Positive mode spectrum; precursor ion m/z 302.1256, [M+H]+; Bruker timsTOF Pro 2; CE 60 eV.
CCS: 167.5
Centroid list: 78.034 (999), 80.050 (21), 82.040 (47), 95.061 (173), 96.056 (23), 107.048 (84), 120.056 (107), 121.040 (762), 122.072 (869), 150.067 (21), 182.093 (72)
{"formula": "C14H15N5O3", "smiles": "O(C)C(=O)C1CCn2c(nnc2C(=O)Nc2ccccn2)C1"}
